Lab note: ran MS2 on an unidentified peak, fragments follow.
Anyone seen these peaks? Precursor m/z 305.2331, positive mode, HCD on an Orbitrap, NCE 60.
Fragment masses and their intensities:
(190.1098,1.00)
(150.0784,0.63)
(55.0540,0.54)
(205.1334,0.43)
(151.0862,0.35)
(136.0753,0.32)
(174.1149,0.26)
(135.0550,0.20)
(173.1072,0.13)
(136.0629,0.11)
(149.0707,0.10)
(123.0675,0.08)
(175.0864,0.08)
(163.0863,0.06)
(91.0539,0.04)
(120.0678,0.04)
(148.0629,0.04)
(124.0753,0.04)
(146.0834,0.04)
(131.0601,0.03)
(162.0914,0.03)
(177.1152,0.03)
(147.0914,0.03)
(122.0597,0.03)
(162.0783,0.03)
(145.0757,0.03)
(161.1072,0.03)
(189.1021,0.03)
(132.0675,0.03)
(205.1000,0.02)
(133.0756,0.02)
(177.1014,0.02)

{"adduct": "[M+H]+", "formula": "C17H28N4O", "smiles": "COc1cc(N2CCC(N3CCN(C)CC3)CC2)ccc1N"}
